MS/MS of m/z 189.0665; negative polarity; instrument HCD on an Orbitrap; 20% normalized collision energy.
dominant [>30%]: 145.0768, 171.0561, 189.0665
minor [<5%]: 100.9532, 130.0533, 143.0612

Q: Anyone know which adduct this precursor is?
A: [M-H]-
Q: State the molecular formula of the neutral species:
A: C10H10N2O2
Q: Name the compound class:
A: Organoheterocyclic compounds / Benzimidazoles
Q: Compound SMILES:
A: O=C(O)CCc1nc2ccccc2[nH]1
Q: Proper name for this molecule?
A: Procodazole
